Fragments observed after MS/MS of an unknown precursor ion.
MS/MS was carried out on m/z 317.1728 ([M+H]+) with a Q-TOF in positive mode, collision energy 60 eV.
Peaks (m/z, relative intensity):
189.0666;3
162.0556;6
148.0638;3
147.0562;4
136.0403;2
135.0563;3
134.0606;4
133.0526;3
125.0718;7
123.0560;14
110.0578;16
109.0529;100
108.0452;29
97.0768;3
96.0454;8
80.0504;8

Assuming [M+H]+, subtracting the adduct gives 317.1728 - 1.0073 = 316.1655 Da for the neutral.
10 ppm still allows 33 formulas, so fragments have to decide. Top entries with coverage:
C12H21FN6O3 -1.2 ppm, 100%
C15H20N6O2 +2.4 ppm, 100%
C13H25N4O3P -2.9 ppm, 96%
C10H21ClN10 +5.1 ppm, 93%
C12H24N6O2S -8.3 ppm, 94%
Rather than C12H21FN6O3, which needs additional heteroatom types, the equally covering C15H20N6O2 is selected (+2.4 ppm, RDBE 9).
Breaking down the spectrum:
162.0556 C9H8NO2+, loss of C6H13N5
125.0718 C6H9N2O+, loss of C9H12N4O
123.0560 C6H7N2O+, loss of C9H14N4O
109.0529 C4H5N4+, loss of C11H16N2O2
108.0452 C6H6NO+, loss of C9H15N5O
96.0454 C5H6NO+, loss of C10H15N5O
80.0504 C5H6N+, loss of C10H15N5O2
Conclusion: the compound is Cc1c(C(=O)NCc2cc(OC3CCNC3)ccn2)nnn1C, formula C15H20N6O2.
